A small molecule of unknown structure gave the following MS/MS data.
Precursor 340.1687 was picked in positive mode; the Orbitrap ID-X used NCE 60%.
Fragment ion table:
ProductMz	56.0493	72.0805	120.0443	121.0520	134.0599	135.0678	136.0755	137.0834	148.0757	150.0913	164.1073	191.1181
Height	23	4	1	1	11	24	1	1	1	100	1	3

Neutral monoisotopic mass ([M+H]+): 340.1687 - 1.0073 = 339.1614 Da
Of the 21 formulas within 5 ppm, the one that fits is C16H25N3O3S (-0.7 ppm, RDBE 6).
Fragment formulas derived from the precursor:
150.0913 C9H12NO+, loss of C7H14N2O2S
135.0678 C8H9NO+, loss of C8H17N2O2S
134.0599 C8H8NO+, loss of C8H18N2O2S
72.0805 C4H10N+, loss of C12H16N2O3S
56.0493 C3H6N+, loss of C13H20N2O3S
Substructures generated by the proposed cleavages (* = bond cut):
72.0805 *C1CCN(*)C1
Final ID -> COc1ccccc1N1CCN(S(=O)(=O)N2CCC(C)C2)CC1 | C16H25N3O3S
